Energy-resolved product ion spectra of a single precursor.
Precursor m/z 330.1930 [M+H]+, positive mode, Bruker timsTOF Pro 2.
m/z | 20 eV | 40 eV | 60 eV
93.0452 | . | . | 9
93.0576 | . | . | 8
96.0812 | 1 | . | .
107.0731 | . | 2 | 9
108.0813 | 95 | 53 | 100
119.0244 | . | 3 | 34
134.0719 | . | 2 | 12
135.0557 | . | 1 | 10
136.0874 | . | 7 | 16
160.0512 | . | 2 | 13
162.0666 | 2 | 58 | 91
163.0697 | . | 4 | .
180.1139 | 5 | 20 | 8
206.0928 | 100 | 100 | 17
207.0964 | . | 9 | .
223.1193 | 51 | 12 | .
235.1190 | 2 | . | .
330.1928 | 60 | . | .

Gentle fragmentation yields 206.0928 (C10H12N3O2+) as the main ion, while stronger fragmentation makes 108.0813 (C7H10N+) the main ion.
1. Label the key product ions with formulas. 223.1193 C10H15N4O2+; 206.0928 C10H12N3O2+; 180.1139 C9H14N3O+; 162.0666 C8H8N3O+; 160.0512 C8H6N3O+; 136.0874 C7H10N3+; 135.0557 C7H7N2O+; 134.0719 C7H8N3+
2. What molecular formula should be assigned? C17H23N5O2
3. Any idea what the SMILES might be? Cc1ccc(CNC(=O)Nc2ccc(N3CCOCC3)nc2)n1C
